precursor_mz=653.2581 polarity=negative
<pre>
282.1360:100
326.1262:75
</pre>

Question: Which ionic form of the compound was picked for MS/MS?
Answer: [2M-H]-
Question: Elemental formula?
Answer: C16H17N5O3
Question: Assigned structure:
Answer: O=C(NC1CCN(c2ncccn2)CC1)c1ccc(C(=O)O)nc1
Question: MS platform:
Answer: Bruker timsTOF Pro 2
Question: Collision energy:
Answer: 40 eV
Question: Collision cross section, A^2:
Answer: 267.9
